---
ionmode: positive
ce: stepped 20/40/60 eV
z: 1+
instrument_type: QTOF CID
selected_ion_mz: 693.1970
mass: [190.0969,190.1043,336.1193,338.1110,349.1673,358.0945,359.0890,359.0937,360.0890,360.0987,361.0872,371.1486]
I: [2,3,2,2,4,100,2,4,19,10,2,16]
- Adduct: [2M+Na]+
- Formula: C16H18ClN3O3
- What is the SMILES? CC(C)COc1ccc(NC(=O)Cn2cccnc2=O)cc1Cl
